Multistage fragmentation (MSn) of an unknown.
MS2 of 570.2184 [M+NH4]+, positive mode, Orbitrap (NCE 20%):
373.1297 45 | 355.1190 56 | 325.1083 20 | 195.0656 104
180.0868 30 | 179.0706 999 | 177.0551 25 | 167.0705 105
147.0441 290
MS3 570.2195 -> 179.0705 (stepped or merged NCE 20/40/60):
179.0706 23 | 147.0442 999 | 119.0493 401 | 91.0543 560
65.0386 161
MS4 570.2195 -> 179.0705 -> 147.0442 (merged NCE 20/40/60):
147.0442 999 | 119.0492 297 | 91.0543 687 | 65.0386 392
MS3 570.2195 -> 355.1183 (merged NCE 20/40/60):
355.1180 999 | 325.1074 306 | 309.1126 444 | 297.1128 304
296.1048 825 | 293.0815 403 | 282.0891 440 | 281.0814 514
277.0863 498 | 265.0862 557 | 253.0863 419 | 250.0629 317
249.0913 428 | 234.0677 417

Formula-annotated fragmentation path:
C26H36NO13+ -(C16H25NO10)-> C10H11O3+ -(CH4O)-> C9H7O2+
C26H36NO13+ -(C6H17NO7)-> C20H19O6+
1. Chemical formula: C26H32O13
2. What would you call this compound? Prinsepiol-4-O-Beta-D-Glucopyranoside
3. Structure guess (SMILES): COc1cc(C2OCC3(O)C(c4ccc(OC5OC(CO)C(O)C(O)C5O)c(OC)c4)OCC23O)ccc1O
4. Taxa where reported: Valeriana prionophylla, Valeriana officinalis
